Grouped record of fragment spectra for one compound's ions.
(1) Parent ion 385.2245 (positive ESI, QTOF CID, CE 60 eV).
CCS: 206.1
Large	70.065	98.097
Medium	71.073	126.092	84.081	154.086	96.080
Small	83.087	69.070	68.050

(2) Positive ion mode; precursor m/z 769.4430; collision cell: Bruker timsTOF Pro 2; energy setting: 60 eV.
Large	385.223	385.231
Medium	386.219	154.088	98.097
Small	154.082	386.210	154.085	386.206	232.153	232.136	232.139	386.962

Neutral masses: 384.2172 from 385.2245 as [M+H]+, 384.2179 from 769.4430 as [2M+H]+.
Give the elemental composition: C21H28N4O3. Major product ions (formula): from the [M+H]+ precursor, 126.092 C7H12NO+, 98.097 C6H12N+, 84.081 C5H10N+, 71.073 C4H9N+, 70.065 C4H8N+. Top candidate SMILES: O(CCN1CCCC1)c1ccc(-c2noc(CC3CCCCNC3=O)n2)cc1. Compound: 3-[(3-{4-[2-(pyrrolidin-1-yl)ethoxy]phenyl}-1,2,4-oxadiazol-5-yl)methyl]azepan-2-one.
